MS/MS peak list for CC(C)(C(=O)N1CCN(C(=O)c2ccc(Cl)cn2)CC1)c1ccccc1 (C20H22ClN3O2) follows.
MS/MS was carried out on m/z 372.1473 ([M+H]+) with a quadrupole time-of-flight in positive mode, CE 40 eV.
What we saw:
(91.055, 43.5),
(111.996, 2.4) C5H3ClN+,
(119.086, 100.0) C9H11+,
(139.006, 2.5) C6H4ClN2+,
(139.991, 7.4) C6H3ClNO+,
(183.032, 33.1) C8H8ClN2O+,
(208.064, 2.6) C10H11ClN3+,
(226.075, 10.3) C10H13ClN3O+
